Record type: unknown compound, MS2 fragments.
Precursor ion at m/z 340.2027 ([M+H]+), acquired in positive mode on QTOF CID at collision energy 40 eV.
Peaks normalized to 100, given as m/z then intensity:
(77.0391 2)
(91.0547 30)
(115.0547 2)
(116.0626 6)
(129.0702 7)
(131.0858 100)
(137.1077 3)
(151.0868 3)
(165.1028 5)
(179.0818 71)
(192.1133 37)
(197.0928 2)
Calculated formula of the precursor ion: C20H26N3O2+
The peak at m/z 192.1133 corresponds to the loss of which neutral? C10H12O
Write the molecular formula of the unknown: C20H25N3O2
Substructures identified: amide, benzene ring
Inferred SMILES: c12ccccc1CCC(N(C)C(=O)c1c(CC)c(CC)n[nH]c1=O)C2
